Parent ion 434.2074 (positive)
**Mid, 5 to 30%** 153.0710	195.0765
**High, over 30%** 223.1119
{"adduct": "[M+H]+", "candidate_formulas": "C25H27N3O4 (-0.1 ppm), C18H27N9O2S (-1.7 ppm), C21H31F3NO3P (+1.8 ppm); 67 CHNOPSFCl formulas within 5 ppm", "formula": "C25H27N3O4", "smiles": "CC1Cc2cc(-c3ccc(CNC(=O)C4CCC5(CC4)NC(=O)NC5=O)cc3)ccc2O1", "instrument": "Orbitrap ID-X", "collision_energy": "NCE 20"}
